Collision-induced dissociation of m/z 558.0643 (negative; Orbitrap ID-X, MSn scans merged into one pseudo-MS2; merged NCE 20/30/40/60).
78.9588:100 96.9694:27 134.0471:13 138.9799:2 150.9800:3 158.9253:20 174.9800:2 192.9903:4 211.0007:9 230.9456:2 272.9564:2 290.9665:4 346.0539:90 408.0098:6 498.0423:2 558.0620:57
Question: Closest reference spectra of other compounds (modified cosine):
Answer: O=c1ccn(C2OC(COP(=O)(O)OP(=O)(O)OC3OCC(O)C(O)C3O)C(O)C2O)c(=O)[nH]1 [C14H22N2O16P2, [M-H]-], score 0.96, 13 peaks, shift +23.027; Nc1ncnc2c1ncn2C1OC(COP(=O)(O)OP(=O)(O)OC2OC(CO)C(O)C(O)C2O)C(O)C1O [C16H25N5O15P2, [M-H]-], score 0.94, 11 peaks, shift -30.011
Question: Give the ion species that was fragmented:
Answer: [M-H]-
Question: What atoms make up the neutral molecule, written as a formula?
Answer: C15H23N5O14P2
Question: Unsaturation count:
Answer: 8
Question: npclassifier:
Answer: Carbohydrates / Nucleosides
Question: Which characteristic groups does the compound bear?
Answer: aldehyde, alcohol, phosphate, imidazole, pyrimidine
Question: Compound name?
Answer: Adenosine 5'-diphosphoribose
Question: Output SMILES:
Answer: C(=O)C(O)C(O)C(O)COP(=O)(O)OP(=O)(O)OCC1OC(n2cnc3c(N)ncnc32)C(O)C1O
Question: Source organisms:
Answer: Phaseolus vulgaris
